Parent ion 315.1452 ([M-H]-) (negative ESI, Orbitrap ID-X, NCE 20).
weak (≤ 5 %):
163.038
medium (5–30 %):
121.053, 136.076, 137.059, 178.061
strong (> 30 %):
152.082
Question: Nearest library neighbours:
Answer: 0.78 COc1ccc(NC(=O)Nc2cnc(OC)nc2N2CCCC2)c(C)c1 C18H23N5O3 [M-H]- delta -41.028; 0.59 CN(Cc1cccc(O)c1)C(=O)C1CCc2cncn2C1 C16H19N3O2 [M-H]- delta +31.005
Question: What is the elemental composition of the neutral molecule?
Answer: C16H20N4O3
Question: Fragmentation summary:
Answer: 178.061 C8H8N3O2-; 152.082 C7H10N3O-; 136.076 C8H10NO-
Question: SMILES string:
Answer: COc1ccc(NC(=O)Nc2c(C)nc(OC)nc2C)c(C)c1
